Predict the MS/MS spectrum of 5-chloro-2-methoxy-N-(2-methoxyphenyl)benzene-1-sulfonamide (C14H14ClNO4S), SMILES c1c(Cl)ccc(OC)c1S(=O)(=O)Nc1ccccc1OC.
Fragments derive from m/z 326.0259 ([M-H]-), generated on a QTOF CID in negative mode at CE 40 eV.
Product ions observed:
79.980(10%) [H2NO2S-] 107.038(26%) [C6H5NO-] 111.002(52%) [C6H4Cl-] 126.994(13%) [C6H4ClO-] 138.997(13%) [C7H4ClO-] 141.011(62%) [C7H6ClO-] 204.971(9%) 204.976(5%) 216.022(100%) 310.998(14%)
